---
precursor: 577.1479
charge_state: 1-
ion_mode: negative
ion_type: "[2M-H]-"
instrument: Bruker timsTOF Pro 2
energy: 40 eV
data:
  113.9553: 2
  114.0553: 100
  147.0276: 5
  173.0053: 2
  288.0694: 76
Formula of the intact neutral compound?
C15H15NO3S
Assigned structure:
O=C(O)C1CCN(C(=O)Cc2csc3ccccc23)C1
